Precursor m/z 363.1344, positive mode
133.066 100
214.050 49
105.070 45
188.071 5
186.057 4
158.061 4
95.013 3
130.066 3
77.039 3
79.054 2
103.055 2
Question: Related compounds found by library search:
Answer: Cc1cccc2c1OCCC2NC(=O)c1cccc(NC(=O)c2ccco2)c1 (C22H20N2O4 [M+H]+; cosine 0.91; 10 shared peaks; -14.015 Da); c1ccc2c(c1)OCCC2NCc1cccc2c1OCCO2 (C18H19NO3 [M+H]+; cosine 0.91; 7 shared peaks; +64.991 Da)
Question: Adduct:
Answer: [M+H]+
Question: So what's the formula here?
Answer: C21H18N2O4
Question: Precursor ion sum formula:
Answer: C21H19N2O4+
Question: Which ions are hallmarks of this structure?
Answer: 77.039 = phenyl
Question: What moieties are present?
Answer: amide, benzene ring, furan
Question: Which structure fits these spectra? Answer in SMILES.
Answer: O=C(NC1CCOc2ccccc21)c1cccc(NC(=O)c2ccco2)c1
Question: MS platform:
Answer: Bruker timsTOF Pro 2
Question: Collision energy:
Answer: 40 eV
Question: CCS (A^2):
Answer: 203.1
